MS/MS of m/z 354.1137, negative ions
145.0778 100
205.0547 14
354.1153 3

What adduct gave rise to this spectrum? [M-H]-
Which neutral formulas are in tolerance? C16H17N7OS (-1.6 ppm), C14H24Cl2FN3O2 (-5.6 ppm), C21H14FN5 (-6.6 ppm), C19H13N7O (+7.9 ppm); 81 CHNOPSFCl formulas within 10 ppm
Anyone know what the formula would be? C16H17N7OS
Which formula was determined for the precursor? C16H16N7OS-
Label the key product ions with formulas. 205.0547 C9H9N4S-
Q: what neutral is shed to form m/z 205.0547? C7H7N3O
Candidate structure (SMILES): n1nnn(-c2ccc(C)cc2C)c1SC(C)C(=O)Nc1ncccn1
Instrument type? Bruker timsTOF Pro 2
CE: 20/40/60 eV combined
Collision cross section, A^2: 182.3
